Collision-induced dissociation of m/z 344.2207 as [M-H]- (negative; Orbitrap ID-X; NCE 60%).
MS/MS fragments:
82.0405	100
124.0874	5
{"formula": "C17H27N7O", "groups": "urea; piperidine; pyrazole", "smiles": "CCCn1nccc1NC(=O)NC1CCCN(c2cc(C)nn2C)C1"}
